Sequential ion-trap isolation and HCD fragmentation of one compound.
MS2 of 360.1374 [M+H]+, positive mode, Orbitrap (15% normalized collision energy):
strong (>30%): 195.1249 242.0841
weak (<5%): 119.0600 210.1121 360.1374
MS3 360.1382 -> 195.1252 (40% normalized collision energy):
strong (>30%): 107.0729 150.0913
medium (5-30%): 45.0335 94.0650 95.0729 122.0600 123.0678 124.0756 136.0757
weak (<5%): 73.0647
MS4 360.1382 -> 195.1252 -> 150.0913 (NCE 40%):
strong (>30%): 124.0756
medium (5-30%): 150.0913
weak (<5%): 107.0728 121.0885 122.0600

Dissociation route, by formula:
C18H22N3O3S+ -(C7H5N2OS)-> C11H17NO2+ -(C2H5O)-> C9H12NO+
Chemical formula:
C18H21N3O3S
Resolved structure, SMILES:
COCCCOc1ccnc(C[S+]([O-])c2nc3ccccc3[nH]2)c1C
Putative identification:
Rabeprazole
